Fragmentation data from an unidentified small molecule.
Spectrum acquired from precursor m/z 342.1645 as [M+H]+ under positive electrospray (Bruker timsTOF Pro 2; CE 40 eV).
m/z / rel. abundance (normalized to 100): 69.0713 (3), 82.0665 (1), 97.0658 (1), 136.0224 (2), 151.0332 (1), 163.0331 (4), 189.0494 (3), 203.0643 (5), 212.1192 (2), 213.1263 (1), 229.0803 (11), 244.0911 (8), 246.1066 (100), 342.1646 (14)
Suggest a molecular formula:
C19H23N3OS
Connectivity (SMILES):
O=C(C1CCCC1)N1CCC(c2nc(-c3ccncc3)cs2)CC1
